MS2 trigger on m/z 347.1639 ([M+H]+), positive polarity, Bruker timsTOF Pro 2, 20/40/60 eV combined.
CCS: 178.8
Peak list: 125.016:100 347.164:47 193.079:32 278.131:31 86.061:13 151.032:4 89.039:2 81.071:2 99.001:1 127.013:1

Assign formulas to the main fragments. 278.131 C16H21ClNO+; 193.079 C12H14Cl+; 151.032 C9H8Cl+; 125.016 C7H6Cl+; 86.061 C4H8NO+. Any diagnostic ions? 125.016 = chlorobenzyl. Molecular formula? C18H23ClN4O. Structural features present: amide, benzene ring, aryl chloride. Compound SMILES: CN(C(=O)CCn1cncn1)C(c1ccc(Cl)cc1)C1CCCC1.
